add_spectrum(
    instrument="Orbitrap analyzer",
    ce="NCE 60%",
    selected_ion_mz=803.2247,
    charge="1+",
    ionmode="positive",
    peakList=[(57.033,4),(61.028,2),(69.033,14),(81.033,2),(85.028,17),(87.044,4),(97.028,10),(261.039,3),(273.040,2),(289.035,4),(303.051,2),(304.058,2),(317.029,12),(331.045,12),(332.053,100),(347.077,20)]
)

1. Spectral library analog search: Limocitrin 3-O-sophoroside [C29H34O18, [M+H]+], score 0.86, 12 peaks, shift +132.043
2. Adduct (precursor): [M+H]+
3. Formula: C34H42O22
4. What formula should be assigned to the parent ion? C34H43O22+
5. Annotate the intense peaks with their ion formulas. 347.077 C17H15O8+, 332.053 C16H12O8+, 331.045 C16H11O8+, 85.028 C4H5O2+, 69.033 C4H5O+
6. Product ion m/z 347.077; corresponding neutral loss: C17H28O14
7. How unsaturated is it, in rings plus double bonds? 14
8. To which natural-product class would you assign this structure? Shikimates and Phenylpropanoids; Flavonoids; Flavonols
9. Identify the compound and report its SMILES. OC1C(CO)OC(OCC2OC(Oc3c(-c4ccc(O)c(OC)c4)oc4cc(O)c(OC)c(O)c4c3=O)C(OC3OCC(O)(CO)C3O)C(O)C2O)C(O)C1O
10. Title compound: 3-O-[b-D-Apiofuranosyl-(1-2)-[b-D-glucopyranosyl-(
